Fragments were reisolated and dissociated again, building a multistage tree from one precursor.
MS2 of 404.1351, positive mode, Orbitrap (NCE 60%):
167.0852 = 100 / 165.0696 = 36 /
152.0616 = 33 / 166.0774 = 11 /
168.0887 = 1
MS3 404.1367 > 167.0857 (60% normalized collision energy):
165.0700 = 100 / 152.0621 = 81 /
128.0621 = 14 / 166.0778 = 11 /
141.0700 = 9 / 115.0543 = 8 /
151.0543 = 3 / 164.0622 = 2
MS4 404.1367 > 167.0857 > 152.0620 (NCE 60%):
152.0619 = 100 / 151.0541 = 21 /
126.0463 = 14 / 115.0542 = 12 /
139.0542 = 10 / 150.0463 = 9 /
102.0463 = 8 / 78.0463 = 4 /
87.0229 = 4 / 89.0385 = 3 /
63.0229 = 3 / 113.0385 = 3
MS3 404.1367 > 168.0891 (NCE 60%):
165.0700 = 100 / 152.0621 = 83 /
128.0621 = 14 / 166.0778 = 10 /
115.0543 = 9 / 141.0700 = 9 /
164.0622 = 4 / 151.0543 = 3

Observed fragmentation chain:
C21H18N5O4+ -(C8H7N5O4)-> C13H11+ -(CH3)-> C12H8+
adduct	[M+H]+
formula	C21H17N5O4
smiles	O=C(O)Cn1cnc2c(NC(=O)OC(c3ccccc3)c3ccccc3)ncnc21
